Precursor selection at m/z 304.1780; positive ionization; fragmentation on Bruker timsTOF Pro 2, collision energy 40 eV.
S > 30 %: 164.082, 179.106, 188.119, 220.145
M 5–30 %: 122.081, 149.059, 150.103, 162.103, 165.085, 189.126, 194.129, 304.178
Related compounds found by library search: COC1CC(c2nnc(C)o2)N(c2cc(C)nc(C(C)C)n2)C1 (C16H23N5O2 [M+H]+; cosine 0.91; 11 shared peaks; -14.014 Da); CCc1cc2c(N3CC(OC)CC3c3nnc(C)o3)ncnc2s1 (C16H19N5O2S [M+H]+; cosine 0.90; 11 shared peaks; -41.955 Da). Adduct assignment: [M+H]+. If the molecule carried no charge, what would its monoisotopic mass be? 303.1695. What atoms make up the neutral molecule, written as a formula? C15H21N5O2. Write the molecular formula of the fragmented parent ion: C15H22N5O2+. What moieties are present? methoxy, pyrrolidine, pyrimidine. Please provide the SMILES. COC1CC(c2nnc(C)o2)N(c2ccnc(C(C)C)n2)C1. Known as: 4-[(2R,4S)-4-methoxy-2-(5-methyl-1,3,4-oxadiazol-2-yl)pyrrolidin-1-yl]-2-(propan-2-yl)pyrimidine.
